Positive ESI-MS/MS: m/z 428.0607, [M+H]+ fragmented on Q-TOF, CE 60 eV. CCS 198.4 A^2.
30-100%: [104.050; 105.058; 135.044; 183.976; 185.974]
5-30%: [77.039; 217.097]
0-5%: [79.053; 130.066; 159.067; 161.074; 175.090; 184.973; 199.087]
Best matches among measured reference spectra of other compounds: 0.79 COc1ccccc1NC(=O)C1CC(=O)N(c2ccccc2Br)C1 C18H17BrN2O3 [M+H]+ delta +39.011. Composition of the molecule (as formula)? C20H18BrN3O3. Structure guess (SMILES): O=C1CCc2cc(NC(=O)C3CC(=O)N(c4ccccc4Br)C3)ccc2N1.
